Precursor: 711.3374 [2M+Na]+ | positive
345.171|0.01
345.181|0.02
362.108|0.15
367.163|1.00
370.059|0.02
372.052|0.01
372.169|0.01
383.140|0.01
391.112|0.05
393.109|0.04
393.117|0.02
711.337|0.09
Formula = C19H24N2O4
Precursor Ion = C38H48N4NaO8+
Instrument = Bruker timsTOF Pro 2
Collision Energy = 20 eV
Ccs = 255.9
